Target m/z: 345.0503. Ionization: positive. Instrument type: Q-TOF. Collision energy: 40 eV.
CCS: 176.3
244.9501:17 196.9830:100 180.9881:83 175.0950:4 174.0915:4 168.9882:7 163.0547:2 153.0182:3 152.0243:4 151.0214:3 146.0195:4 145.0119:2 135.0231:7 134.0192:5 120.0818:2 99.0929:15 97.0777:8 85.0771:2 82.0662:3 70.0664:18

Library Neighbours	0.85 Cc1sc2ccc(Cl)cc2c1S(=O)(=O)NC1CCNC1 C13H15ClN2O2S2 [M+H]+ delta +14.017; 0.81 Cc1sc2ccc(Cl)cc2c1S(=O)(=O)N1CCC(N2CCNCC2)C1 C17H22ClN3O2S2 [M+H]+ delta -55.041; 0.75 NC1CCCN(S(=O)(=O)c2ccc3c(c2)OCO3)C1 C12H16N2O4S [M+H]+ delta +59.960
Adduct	[M+H]+
Formula	C14H17ClN2O2S2
Fragments	244.9501 C9H6ClO2S2+, 180.9881 C9H6ClS+, 146.0195 C9H6S+, 99.0929 C5H11N2+, 97.0777 C5H9N2+, 82.0662 C5H8N+, 70.0664 C4H8N+
Smiles	Cc1sc2ccc(Cl)cc2c1S(=O)(=O)N(C)C1CCNC1
